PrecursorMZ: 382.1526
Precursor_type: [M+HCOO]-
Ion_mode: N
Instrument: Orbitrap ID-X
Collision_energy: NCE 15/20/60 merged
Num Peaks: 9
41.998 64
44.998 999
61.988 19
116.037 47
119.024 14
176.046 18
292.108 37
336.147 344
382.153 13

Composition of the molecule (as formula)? C18H19N5O2. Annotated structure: CC(C)(C)c1ccc(Oc2nnnn2-c2ccc(C(N)=O)cc2)cc1.
